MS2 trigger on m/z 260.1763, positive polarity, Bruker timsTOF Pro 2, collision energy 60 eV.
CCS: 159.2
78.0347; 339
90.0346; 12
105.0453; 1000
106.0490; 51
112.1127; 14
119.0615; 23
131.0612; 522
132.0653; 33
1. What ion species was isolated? [M+H]+
2. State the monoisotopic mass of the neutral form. 259.1685
3. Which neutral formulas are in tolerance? C15H21N3O (+2.2 ppm), C12H22FN3O2 (-2.2 ppm), C10H21F4N3 (+7.2 ppm); 6 CHNOPSFCl formulas within 10 ppm
4. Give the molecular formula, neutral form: C15H21N3O
5. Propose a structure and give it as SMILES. c1ccc2nc(CN3CCCC3C(C)(C)O)cn2c1
